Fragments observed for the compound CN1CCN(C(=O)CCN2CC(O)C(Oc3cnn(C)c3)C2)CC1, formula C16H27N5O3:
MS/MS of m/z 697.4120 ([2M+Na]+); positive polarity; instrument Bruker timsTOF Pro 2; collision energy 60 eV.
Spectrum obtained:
- big peaks (>30%): 360.2009 [C16H27N5NaO3+]
- mid-size peaks (5-30%): 244.1424 [C12H19N3NaO+]	246.1583 [C12H21N3NaO+]
- small peaks (<5%): 206.1268 [C9H17N3NaO+]
Collision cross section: 259.5
